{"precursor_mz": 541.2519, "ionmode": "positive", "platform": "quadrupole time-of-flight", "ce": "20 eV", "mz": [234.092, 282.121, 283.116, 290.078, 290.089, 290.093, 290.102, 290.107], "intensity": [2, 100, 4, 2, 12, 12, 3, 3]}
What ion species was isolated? [2M+Na]+
Neutral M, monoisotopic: 259.1321
Formula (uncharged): C14H17N3O2
Main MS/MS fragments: 282.121 C14H17N3NaO2+
Rings/DBs: 8
